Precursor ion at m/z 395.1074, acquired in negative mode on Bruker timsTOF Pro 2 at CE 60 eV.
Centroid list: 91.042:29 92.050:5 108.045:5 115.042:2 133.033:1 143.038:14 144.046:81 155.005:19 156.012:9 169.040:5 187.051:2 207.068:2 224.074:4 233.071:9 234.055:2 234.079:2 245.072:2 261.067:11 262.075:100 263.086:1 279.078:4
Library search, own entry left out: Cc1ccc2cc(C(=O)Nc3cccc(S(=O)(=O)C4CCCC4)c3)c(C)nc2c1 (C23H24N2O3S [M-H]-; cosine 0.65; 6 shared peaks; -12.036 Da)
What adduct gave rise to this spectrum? [M-H]-
Exact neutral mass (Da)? 396.1144
What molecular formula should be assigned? C21H20N2O4S
Elemental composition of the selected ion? C21H19N2O4S-
What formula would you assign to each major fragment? 262.075 C16H10N2O2-; 144.046 C9H6NO-; 91.042 C6H5N-
Annotation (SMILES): O=C(Nc1cccc(S(=O)(=O)C2CCCC2)c1)c1c[nH]c2ccccc2c1=O
Which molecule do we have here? N-[3-(cyclopentanesulfonyl)phenyl]-4-oxo-1,4-dihydroquinoline-3-carboxamide
